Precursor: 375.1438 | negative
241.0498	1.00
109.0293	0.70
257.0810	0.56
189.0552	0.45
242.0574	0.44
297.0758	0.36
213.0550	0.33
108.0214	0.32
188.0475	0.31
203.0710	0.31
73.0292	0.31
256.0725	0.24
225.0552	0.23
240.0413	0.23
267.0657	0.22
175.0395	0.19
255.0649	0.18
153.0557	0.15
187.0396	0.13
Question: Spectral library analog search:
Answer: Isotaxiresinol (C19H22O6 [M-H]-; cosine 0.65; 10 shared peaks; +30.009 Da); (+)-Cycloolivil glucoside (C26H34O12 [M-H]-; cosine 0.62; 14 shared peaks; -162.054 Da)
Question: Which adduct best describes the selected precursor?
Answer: [M-H]-
Question: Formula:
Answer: C20H24O7
Question: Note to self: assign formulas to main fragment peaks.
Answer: 257.0810 C15H13O4-; 242.0574 C14H10O4-; 241.0498 C14H9O4-; 189.0552 C11H9O3-; 109.0293 C6H5O2-
Question: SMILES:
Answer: c1c(C2c3cc(O)c(OC)cc3CC(O)(CO)C2CO)ccc(O)c1OC
Question: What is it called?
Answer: Cycloolivil
Question: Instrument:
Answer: Orbitrap ID-X
Question: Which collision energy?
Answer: NCE 60%
